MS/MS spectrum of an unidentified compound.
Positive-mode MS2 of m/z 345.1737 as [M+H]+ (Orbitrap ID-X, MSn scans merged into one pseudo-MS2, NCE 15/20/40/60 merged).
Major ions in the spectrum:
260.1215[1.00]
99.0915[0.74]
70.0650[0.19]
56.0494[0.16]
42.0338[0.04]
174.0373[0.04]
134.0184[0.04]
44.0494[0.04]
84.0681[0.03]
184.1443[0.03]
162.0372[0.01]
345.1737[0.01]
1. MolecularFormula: C18H24N4OS
2. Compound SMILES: CC(C)NC(=O)N1CCN(Cc2nc(-c3ccccc3)cs2)CC1
